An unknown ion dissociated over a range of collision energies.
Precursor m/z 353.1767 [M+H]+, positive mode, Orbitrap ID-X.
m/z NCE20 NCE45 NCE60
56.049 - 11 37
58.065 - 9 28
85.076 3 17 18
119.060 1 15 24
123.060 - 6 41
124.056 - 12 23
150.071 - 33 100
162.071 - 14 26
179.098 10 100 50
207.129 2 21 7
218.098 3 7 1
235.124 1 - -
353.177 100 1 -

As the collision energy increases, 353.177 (C20H22FN4O+) gives way to 150.071 (C9H9FN+) as the dominant ion.
Fragments	207.129 C12H16FN2+, 179.098 C10H12FN2+, 162.071 C10H9FN+, 150.071 C9H9FN+, 124.056 C7H7FN+, 123.060 C8H8F+, 119.060 C7H7N2+, 85.076 C4H9N2+
Formula	C20H21FN4O
Smiles	CC(C(=O)N1CCNC(c2cccc(F)c2)C1)n1cnc2ccccc21
